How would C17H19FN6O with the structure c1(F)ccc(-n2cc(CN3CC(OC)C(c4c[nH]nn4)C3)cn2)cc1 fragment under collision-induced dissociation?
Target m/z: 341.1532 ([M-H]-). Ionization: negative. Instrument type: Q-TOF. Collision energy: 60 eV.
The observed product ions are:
# MAJOR
108.056 [C5H6N3-]	107.049	135.068 [C6H7N4-]	133.050 [C6H5N4-]	109.029	110.041	167.093 [C7H11N4O-]
# MODERATE
81.046 [C4H5N2-]	145.050 [C7H5N4-]	91.029 [C5H3N2-]
CCS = 179.2
